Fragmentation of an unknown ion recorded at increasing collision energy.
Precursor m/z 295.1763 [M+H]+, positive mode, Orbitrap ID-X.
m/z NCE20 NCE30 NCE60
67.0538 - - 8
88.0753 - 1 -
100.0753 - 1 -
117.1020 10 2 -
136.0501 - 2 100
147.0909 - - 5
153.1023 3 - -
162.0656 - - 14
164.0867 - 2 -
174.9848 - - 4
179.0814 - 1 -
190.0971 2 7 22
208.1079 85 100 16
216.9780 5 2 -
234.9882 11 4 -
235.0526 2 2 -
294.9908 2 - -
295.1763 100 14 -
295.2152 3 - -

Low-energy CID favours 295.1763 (C14H23N4O3+), whereas high-energy CID favours 136.0501 (C6H6N3O+).
FRAGMENTS: 208.1079 C10H14N3O2+; 190.0971 C10H12N3O+; 162.0656 C8H8N3O+; 136.0501 C6H6N3O+
FORMULA: C14H22N4O3
SMILES: Cn1nc(C2CCCOC2)cc1NC(=O)N1CCCCO1
